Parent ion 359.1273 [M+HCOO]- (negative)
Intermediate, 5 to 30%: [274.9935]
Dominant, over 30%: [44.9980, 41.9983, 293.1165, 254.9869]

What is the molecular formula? C15H15FN6O. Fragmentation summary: 41.9983 CNO-. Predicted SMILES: Cc1nn(C)c2ncc(NC(=O)NCc3ncccc3F)cc12. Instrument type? Orbitrap ID-X. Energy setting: NCE 20.
